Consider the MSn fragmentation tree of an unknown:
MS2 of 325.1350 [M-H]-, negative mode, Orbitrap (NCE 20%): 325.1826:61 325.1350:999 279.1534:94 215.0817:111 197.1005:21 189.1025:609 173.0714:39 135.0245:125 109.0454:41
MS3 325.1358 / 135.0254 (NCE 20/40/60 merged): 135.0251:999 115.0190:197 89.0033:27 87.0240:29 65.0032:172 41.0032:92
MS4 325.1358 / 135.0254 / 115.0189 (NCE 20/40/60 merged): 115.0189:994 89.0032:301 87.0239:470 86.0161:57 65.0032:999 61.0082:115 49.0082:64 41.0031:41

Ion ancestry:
C19H18FN2O2-, minus C11H14N2O gives C8H4FO-, minus FH gives C8H3O-
Q: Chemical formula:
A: C19H19FN2O2
Q: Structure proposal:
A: CC(=O)Nc1cccc2c1CCCN2C(=O)Cc1cccc(F)c1
